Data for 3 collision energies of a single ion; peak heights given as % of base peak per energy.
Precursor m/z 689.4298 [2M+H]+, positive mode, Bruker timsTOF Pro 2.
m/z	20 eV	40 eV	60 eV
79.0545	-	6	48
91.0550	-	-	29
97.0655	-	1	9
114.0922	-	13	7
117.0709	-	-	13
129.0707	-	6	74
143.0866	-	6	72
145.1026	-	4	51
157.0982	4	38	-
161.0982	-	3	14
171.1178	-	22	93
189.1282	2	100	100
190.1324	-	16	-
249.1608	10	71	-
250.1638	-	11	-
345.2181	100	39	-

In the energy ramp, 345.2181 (C20H29N2O3+) starts as the base peak and 189.1282 (C13H17O+) ends as it.
fragments: 345.2181 C20H29N2O3+; 249.1608 C14H21N2O2+; 189.1282 C13H17O+; 171.1178 C13H15+; 161.0982 C11H13O+; 157.0982 C7H13N2O2+; 145.1026 C11H13+; 143.0866 C11H11+
formula: C20H28N2O3
smiles: C1(NC(=O)NC(CC2CCOCC2)c2ccccc2)C=CC(CO)C1
